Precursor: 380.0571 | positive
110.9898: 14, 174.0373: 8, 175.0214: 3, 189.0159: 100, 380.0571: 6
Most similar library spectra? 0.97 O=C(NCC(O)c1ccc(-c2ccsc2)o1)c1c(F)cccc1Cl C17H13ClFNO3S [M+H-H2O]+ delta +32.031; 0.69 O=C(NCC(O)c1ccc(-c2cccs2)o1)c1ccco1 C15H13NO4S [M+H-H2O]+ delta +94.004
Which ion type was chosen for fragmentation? [M+H-H2O]+
So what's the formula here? C18H14F3NO4S
Which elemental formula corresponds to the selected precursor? C18H13F3NO3S+
Fragment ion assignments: 189.0159 C8H4F3O2+
What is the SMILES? c1cc(-c2cccs2)oc1C(O)CNC(=O)c1ccc(OC(F)(F)F)cc1
Which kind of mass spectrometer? Orbitrap ID-X
Energy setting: NCE 20
